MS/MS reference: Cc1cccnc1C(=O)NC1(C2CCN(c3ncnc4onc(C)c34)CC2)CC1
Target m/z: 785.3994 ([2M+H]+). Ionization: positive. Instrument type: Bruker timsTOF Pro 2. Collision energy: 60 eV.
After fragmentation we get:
393.204 100 C21H25N6O2+
120.045 13 C7H6NO+
257.138 10 C14H17N4O+
92.050 10 C6H6N+
217.109 8 C11H13N4O+
149.072 3 C8H9N2O+
CCS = 253.3
